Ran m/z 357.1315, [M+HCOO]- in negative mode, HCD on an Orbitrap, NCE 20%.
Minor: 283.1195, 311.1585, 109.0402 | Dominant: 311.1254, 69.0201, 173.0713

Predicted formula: C15H16N6O2. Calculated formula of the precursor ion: C16H17N6O4-. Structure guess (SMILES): Cc1cc(=O)[nH]c2cc(NC(=O)CCCn3cnnn3)ccc12.
